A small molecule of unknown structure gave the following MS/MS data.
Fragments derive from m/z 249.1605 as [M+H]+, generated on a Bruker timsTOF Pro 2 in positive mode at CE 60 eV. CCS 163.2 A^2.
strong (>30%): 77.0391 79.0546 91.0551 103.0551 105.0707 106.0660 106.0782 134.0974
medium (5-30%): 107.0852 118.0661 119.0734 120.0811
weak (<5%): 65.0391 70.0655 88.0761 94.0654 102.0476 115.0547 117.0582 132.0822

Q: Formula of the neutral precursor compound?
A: C14H20N2O2
Q: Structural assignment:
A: Cc1ccc(NCC(=O)N2CCOCC2)cc1C
